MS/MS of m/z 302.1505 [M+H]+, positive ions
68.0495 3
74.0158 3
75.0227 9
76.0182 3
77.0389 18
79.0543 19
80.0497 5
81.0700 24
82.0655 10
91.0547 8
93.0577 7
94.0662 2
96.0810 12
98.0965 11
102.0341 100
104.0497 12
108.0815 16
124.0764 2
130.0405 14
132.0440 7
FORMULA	C16H19N3O3
FRAGMENTS	102.0341 C7H4N+; 81.0700 C6H9+; 79.0543 C6H7+
SMILES	CC1CCC(C(N)=O)CN1C(=O)COc1ccc(C#N)cc1
INSTRUMENT	Bruker timsTOF Pro 2
COLLISION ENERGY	60 eV
CCS	176.0
